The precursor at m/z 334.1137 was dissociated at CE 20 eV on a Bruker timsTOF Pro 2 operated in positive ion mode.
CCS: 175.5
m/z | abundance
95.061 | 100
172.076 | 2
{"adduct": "[M+H]+", "candidate_formulas": "C15H16FN5OS (+1.4 ppm), C13H23Cl2F2NO2 (-2.9 ppm), C13H21FN3O2PS (-3.6 ppm), C19H21Cl2N (+4.0 ppm); 65 CHNOPSFCl formulas within 10 ppm", "formula": "C15H16FN5OS", "fragments": "95.061 C5H7N2+", "smiles": "Cc1cc2sc(NC(=O)N(C)Cc3cnn(C)c3)nc2cc1F"}
